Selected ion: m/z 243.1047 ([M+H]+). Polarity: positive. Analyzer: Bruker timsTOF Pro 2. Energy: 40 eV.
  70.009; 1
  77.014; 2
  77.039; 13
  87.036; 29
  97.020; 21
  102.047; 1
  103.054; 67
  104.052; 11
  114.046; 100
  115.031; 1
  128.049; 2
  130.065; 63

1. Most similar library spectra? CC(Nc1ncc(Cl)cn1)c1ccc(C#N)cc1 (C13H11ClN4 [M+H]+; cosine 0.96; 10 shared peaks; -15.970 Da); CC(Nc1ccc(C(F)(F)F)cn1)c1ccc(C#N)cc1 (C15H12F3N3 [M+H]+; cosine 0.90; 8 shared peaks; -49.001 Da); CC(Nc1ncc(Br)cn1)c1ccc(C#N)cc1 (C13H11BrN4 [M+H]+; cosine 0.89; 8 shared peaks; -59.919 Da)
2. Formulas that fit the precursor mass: C10H20F2S2 (-0.1 ppm), C13H11FN4 (+2.7 ppm), C7H13F3N4O2 (-6.8 ppm), C8H17F2N2O2P (-8.9 ppm), C9H17ClF2N2O (-9.6 ppm); 16 CHNOPSFCl formulas within 10 ppm
3. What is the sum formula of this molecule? C13H11FN4
4. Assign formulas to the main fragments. 130.065 C9H8N+, 114.046 C4H5FN3+, 103.054 C8H7+, 97.020 C4H2FN2+, 77.039 C6H5+
5. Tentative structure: CC(Nc1ncc(F)cn1)c1ccc(C#N)cc1
6. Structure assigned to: 4-{1-[(5-fluoropyrimidin-2-yl)amino]ethyl}benzonitrile
